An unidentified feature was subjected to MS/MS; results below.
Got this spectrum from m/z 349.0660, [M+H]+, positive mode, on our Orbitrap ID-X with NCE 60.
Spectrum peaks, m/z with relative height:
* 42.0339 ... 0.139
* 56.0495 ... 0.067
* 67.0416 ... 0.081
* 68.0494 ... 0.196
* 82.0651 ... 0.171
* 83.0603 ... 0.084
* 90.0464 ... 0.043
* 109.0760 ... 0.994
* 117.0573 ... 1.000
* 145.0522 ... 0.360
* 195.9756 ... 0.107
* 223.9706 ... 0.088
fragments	195.9756 C8H7BrN+; 145.0522 C9H7NO+; 117.0573 C8H7N+; 109.0760 C6H9N2+; 42.0339 C2H4N+
formula	C15H17BrN4O
smiles	Cn1cc(CCNC(=O)c2cc(Br)cnc2C2CC2)cn1
